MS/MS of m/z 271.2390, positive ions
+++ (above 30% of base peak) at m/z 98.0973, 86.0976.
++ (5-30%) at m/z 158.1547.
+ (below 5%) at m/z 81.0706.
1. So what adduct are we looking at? [M+H]+
2. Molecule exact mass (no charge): 270.2307
3. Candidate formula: C15H30N2O2
4. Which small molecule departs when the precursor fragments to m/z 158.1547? C6H11NO
5. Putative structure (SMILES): CCCOC1CCCN(C(=O)C(N)CC(C)C)CC1
6. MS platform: Bruker timsTOF Pro 2
7. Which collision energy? 40 eV
8. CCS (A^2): 166.2
